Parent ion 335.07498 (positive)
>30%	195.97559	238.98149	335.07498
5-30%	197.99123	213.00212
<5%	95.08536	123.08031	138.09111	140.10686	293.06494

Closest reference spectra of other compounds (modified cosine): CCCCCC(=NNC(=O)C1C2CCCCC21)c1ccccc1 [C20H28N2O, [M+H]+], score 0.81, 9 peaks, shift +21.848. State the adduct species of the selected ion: [M+H]+. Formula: C16H19BrN2O. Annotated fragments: 238.98149 C9H8BrN2O+, 213.00212 C8H10BrN2+, 195.97559 C8H7BrN+. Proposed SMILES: CC(=NNC(=O)C1C2CCCCC21)c1ccc(Br)cc1. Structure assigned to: N'-[(1E)-1-(4-bromophenyl)ethylidene]bicyclo[4.1.0]heptane-7-carbohydrazide. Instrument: Orbitrap ID-X. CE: NCE 20%.
